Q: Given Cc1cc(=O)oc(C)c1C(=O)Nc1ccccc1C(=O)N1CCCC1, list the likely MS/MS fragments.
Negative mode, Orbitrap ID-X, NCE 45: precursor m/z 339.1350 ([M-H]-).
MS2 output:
79.0547  26% (C6H7-)
81.0339  26% (C5H5O-)
105.0339  10% (C7H5O-)
120.0448  13% (C7H6NO-)
123.0444  100% (C7H7O2-)
149.0236  20% (C8H5O3-)
189.1024  39% (C11H13N2O-)
225.0787  8% (C14H11NO2-)
